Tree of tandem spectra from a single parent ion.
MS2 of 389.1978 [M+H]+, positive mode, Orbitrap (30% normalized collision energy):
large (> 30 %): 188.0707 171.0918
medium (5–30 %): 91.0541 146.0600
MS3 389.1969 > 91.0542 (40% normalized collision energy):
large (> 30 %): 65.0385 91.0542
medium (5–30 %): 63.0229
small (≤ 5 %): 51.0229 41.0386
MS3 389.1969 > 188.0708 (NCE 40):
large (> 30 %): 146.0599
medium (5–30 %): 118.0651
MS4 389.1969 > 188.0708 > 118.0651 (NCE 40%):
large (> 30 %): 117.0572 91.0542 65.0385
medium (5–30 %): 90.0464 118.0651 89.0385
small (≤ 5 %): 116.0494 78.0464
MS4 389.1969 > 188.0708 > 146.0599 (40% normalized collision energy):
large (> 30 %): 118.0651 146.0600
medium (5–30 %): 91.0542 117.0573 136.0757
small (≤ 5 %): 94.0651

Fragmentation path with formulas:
C23H25N4O2+ -(C16H18N4O2)-> C7H7+
C23H25N4O2+ -(C12H15N3)-> C11H10NO2+ -(C3H2O2)-> C8H8N+
C23H25N4O2+ -(C12H15N3)-> C11H10NO2+ -(C2H2O)-> C9H8NO+
Question: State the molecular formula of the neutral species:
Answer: C23H24N4O2
Question: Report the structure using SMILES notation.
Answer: CC(=O)N1CCc2cc(C(=O)N(C)Cc3nccn3Cc3ccccc3)ccc21
